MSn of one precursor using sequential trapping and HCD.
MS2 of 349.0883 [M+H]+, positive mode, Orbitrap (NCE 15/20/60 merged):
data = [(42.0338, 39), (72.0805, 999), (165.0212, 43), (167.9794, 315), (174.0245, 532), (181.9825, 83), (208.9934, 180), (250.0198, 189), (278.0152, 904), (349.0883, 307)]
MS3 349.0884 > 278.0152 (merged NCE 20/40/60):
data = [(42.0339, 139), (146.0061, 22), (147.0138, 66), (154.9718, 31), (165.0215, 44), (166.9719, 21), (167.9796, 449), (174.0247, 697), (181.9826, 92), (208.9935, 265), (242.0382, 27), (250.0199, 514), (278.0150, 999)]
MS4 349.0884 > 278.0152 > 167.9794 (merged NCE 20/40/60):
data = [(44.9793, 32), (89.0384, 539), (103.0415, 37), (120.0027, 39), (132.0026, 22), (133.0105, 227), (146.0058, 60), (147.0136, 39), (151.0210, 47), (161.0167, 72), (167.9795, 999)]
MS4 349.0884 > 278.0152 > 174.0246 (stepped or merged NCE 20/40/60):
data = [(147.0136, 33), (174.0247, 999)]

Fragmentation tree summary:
C16H18ClN4OS+ -(C4H9N)-> C12H9ClN3OS+
1. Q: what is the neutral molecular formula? C16H17ClN4OS
2. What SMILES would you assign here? Cc1nc2sc(C(c3ccccc3Cl)N3CCCC3)c(O)n2n1
